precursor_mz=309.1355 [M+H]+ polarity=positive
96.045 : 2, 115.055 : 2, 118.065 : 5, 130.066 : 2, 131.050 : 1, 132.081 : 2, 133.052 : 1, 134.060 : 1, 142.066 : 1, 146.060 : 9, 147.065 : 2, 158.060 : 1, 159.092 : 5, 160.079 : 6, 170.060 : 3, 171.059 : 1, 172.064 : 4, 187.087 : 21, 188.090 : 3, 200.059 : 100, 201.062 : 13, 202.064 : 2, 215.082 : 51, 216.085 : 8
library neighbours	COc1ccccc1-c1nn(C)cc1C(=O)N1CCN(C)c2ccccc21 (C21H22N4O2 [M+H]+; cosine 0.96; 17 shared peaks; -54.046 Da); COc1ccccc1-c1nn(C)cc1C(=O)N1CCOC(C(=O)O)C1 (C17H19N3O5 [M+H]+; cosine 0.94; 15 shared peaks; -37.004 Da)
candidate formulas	C12H19F3N4S (-0.1 ppm), C17H16N4O2 (+2.9 ppm), C11H18F2N4O4 (-4.5 ppm), C12H17ClN8 (+5.7 ppm); 35 CHNOPSFCl formulas within 10 ppm
formula	C17H16N4O2
fragments	215.082 C12H11N2O2+, 200.059 C11H8N2O2+, 187.087 C11H11N2O+, 172.064 C10H8N2O+, 170.060 C11H8NO+, 159.092 C10H11N2+
smiles	COc1ccccc1-c1nn(C)cc1C(=O)Nc1ccncc1
instrument	Bruker timsTOF Pro 2
collision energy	40 eV
ccs	174.0
